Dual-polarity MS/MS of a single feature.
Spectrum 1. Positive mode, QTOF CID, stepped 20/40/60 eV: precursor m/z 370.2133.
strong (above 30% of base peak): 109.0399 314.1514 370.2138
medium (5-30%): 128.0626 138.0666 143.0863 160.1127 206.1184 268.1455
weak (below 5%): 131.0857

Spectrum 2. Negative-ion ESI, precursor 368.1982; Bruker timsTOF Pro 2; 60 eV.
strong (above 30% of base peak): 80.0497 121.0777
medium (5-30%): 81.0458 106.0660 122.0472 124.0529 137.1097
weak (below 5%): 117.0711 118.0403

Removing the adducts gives 369.2060 from 370.2133 as [M+H]+; 369.2055 from 368.1982 as [M-H]-.
Question: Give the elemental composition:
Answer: C21H27N3O3
Question: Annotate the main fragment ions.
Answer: from the [M-H]- precursor, 137.1097 C8H13N2-; 122.0472 C6H6N2O-; 121.0777 C7H9N2-; 106.0660 C7H8N-; 80.0497 C5H6N-
Question: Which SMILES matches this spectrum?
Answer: CC(C)(C)n1nc(C(=O)N2CCC(C(=O)O)(c3ccccc3)CC2)cc1C
